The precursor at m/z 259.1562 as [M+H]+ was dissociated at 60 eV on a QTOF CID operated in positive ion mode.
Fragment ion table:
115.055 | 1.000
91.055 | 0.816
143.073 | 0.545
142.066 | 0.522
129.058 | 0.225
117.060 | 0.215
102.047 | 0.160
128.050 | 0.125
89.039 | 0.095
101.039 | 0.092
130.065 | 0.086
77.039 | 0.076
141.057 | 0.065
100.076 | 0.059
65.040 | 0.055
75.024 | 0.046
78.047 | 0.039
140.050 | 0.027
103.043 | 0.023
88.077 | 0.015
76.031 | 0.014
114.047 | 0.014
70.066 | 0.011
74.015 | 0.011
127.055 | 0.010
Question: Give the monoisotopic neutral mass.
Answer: 258.1481
Question: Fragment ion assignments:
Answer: 100.076 C5H10NO+; 91.055 C7H7+; 89.039 C7H5+; 77.039 C6H5+; 65.040 C5H5+
Question: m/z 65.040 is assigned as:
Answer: C5H5+
Question: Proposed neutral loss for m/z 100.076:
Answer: C9H9N3
Question: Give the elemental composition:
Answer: C14H18N4O
Question: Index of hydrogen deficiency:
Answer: 8
Question: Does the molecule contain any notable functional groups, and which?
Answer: tertiary amine, benzene ring, morpholine
Question: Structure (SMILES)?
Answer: Cc1ccc(-n2cc(CN3CCOCC3)nn2)cc1
